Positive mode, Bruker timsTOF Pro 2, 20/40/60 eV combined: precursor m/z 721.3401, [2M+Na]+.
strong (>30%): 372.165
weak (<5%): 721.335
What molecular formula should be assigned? C16H23N5O4
Assign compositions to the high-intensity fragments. 372.165 C16H23N5NaO4+
Double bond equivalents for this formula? 8
